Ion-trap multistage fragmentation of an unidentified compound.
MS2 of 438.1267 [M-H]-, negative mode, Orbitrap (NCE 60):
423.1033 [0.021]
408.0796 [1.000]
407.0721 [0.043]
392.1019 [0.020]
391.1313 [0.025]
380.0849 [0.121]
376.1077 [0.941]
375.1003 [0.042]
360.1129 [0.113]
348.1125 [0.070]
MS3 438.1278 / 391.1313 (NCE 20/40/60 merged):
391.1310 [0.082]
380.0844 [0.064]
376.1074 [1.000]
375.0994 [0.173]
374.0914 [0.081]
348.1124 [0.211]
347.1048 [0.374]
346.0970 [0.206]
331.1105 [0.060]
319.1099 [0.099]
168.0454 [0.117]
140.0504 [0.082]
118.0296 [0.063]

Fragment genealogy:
C26H20N3O2S-, minus CH3S gives C25H17N3O2-
What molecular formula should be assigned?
C26H21N3O2S
Is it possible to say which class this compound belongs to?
Imidazoles
Top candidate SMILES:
COc1ccc2cc(-c3nc(-c4ccc([S+](C)[O-])cc4)[nH]c3-c3ccncc3)ccc2c1
